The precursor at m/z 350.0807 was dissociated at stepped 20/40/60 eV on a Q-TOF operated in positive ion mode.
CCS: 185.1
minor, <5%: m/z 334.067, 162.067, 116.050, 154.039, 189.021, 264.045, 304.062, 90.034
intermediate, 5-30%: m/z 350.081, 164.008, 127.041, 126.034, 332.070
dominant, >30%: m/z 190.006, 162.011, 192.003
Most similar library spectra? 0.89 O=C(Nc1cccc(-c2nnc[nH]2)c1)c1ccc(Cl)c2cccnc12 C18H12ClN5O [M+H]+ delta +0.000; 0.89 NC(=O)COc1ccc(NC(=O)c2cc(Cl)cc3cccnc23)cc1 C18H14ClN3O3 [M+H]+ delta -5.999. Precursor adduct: [M+H]+. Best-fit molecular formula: C18H12ClN5O. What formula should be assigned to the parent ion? C18H13ClN5O+. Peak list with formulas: 332.070 C18H11ClN5+, 190.006 C10H5ClNO+, 162.011 C9H5ClN+, 127.041 C9H5N+, 126.034 C9H4N+. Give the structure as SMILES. O=C(Nc1ccc(-c2nnc[nH]2)cc1)c1ccc(Cl)c2cccnc12. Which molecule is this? 5-chloro-N-[4-(4H-1,2,4-triazol-3-yl)phenyl]quinoline-8-carboxamide.
